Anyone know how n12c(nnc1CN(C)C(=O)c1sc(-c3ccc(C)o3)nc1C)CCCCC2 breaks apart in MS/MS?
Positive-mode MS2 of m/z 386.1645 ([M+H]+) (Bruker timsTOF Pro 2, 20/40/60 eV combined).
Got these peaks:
[70.9953,5]
[109.0107,2]
[137.0060,24]
[138.1024,3]
[150.1029,5]
[178.0326,25]
[206.0275,100]
[208.0249,6]
[386.1655,46]
CCS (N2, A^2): 200.2
